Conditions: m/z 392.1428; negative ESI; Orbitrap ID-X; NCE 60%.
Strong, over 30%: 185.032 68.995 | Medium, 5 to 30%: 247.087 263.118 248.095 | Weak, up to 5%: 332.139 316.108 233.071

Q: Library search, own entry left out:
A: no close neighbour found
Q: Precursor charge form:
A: [M-H]-
Q: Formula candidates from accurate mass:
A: C17H23F4N3OS (+0.7 ppm), C13H23N5O9 (+1.3 ppm), C12H27ClF2N5O3P (-1.9 ppm), C22H23N3O2S (-2.6 ppm), C13H25FN7O2PS (-2.9 ppm); 60 CHNOPSFCl formulas within 5 ppm
Q: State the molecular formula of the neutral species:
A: C22H23N3O2S
Q: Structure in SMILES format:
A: COc1cccc(Nc2cc(C(=O)N3CCSCC3)nc3ccc(C)cc23)c1
Q: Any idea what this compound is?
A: N-(3-METHOXYPHENYL)-6-METHYL-2-(THIOMORPHOLINE-4-CARBONYL)QUINOLIN-4-AMINE
